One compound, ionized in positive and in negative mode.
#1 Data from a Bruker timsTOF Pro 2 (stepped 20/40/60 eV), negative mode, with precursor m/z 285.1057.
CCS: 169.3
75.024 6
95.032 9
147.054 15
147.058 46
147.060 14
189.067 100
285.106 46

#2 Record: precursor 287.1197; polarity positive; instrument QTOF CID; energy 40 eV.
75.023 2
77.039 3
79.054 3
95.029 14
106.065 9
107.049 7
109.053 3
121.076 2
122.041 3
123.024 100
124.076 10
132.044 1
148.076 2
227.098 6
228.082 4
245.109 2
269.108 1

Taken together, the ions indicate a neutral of 286.1130 from 285.1057 as [M-H]-; 286.1124 from 287.1197 as [M+H]+.
FORMULA: C16H15FN2O2
FRAGMENTS: from the [M-H]- precursor, 189.067 C10H9N2O2-, 95.032 C6H4F-, 75.024 C6H3-
SMILES: CC(=O)Nc1cccc(NC(=O)c2ccccc2F)c1C
